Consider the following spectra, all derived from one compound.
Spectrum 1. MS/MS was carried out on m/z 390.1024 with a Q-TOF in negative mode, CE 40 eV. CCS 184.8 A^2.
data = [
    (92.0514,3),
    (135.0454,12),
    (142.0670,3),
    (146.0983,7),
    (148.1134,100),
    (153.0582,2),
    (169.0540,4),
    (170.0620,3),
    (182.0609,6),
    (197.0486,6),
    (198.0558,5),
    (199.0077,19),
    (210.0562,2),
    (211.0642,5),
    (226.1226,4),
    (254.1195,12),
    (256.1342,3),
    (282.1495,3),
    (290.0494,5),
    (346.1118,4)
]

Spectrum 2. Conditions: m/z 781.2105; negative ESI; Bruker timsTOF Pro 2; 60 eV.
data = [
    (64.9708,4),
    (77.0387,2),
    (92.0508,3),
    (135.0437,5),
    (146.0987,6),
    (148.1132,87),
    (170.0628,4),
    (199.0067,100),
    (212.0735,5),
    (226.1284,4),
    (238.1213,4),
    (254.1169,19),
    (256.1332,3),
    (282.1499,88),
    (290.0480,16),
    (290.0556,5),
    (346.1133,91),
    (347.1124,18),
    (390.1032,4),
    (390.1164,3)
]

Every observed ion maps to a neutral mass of 391.1097 from 390.1024 as [M-H]-, 391.1089 from 781.2105 as [2M-H]-.
- Composition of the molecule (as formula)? C19H21NO6S
- What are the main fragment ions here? from the [2M-H]- precursor, 290.0480 C14H12NO4S-; 212.0735 C10H14NO2S-; 199.0067 C8H7O4S-; 148.1132 C10H14N-; 146.0987 C10H12N-
- Suggested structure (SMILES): CCCCN(c1ccccc1C(=O)O)S(=O)(=O)c1ccc2c(c1)OCCO2
- Exam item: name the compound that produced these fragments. 2-(N-butyl-2,3-dihydro-1,4-benzodioxine-6-sulfonamido)benzoic acid
